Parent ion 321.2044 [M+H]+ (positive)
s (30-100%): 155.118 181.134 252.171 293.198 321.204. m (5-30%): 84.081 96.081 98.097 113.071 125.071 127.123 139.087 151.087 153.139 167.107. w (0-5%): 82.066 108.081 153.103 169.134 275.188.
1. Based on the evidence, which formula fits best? C15H24N6O2
2. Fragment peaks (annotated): 181.134 C10H17N2O+, 155.118 C8H15N2O+, 98.097 C6H12N+
3. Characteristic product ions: 84.081 = tetrahydropyridinium (piperidine type)
4. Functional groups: amide, lactam, tertiary amine
5. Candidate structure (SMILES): CCN1CCCC(N2CC(NC(=O)Cc3cnnn3C)C2)C1=O
6. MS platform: Bruker timsTOF Pro 2
7. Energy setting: 20 eV
8. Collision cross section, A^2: 184.6
